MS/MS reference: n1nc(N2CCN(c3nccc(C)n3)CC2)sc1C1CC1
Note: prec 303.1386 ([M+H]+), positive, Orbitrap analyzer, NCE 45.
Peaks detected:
m/z 68.049 | y 2 | annotation C4H6N+; m/z 102.024 | y 4; m/z 109.076 | y 2; m/z 125.016 | y 4 | annotation C5H5N2S+; m/z 136.086 | y 100 | annotation C7H10N3+; m/z 162.102 | y 34 | annotation C9H12N3+; m/z 168.059 | y 37 | annotation C7H10N3S+; m/z 194.074 | y 2 | annotation C9H12N3S+; m/z 221.085 | y 5; m/z 303.138 | y 3 | annotation C14H19N6S+
